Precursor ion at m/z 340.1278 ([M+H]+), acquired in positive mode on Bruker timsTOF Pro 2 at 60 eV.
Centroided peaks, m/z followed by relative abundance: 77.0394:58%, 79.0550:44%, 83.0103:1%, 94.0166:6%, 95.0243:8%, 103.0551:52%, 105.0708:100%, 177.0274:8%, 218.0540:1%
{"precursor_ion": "C16H17F3N3O2+", "formula": "C16H16F3N3O2", "groups": "amide, benzene ring, trifluoromethyl", "smiles": "CN(CCc1ccccc1)C(=O)c1ccc(OCC(F)(F)F)nn1"}
